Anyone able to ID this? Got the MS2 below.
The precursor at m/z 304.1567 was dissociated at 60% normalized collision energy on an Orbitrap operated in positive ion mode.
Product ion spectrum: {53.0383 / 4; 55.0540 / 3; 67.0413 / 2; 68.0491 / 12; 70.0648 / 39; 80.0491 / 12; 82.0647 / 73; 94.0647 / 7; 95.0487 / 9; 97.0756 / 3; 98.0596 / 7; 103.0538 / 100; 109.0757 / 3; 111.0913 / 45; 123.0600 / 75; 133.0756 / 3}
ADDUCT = [M+H]+
FORMULA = C15H18FN5O
SMILES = CC(NC(=O)C1CCNc2c1nnn2C)c1ccc(F)cc1
